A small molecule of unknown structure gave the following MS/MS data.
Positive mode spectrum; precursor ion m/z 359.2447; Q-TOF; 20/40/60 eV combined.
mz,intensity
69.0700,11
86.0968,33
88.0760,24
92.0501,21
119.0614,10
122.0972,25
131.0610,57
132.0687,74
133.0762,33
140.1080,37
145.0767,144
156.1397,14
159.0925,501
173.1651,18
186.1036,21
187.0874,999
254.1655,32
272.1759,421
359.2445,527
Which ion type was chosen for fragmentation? [M+H]+
What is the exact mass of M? 358.2369
Which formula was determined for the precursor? C20H31N4O2+
Determine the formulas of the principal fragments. 272.1759 C16H22N3O+, 187.0874 C11H11N2O+, 159.0925 C10H11N2+, 145.0767 C9H9N2+, 140.1080 C8H14NO+, 132.0687 C8H8N2+, 131.0610 C8H7N2+, 86.0968 C5H12N+
Formula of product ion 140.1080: C8H14NO+
What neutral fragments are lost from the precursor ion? C4H9NO (morpholine) to 272.1759
Molecular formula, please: C20H30N4O2
How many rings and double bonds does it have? 8
Functional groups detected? amide; tertiary amine; benzene ring; morpholine; imidazole
Propose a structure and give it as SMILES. CCC(C)(CNC(=O)CCCc1nc2ccccc2[nH]1)N1CCOCC1
